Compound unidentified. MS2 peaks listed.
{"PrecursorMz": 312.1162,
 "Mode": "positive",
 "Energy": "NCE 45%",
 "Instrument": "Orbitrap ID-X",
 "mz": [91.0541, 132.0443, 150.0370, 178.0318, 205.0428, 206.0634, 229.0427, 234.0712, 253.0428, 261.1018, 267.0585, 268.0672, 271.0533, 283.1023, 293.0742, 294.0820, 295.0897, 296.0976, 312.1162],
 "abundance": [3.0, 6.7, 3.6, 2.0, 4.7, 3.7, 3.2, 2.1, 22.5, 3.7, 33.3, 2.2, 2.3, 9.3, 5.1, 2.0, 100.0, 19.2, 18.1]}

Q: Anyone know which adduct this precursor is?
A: [M+H]+
Q: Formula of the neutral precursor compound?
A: C17H17N3OS
Q: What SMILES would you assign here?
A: Nn1c(Cc2ccccc2)nc2sc3c(c2c1=O)CCCC3
